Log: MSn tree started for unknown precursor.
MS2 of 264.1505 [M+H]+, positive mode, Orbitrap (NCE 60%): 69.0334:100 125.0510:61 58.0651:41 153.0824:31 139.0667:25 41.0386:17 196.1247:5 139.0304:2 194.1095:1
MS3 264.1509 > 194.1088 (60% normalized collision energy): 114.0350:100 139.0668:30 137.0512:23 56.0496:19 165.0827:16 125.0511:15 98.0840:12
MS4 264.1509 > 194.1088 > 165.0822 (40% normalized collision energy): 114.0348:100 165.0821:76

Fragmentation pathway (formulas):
C14H19FN3O+ -(C4H6O)-> C10H13FN3+ -(CH3N)-> C9H10FN2+
Question: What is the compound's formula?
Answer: C14H18FN3O
Question: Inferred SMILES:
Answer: O=C(C1CC1)N1CCCN(c2cccc(F)n2)CC1
Question: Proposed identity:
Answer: 1-cyclopropanecarbonyl-4-(6-fluoropyridin-2-yl)-1,4-diazepane
